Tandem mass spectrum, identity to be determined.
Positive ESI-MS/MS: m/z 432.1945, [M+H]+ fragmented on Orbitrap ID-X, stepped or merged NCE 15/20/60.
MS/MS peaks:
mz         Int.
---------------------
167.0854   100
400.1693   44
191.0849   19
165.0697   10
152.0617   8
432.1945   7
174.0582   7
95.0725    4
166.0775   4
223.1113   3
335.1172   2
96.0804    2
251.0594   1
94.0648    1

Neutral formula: C22H29N3O4S
Give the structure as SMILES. COC1(CNC(=O)NC(c2ccccc2)c2ccccc2)CCN(S(C)(=O)=O)CC1
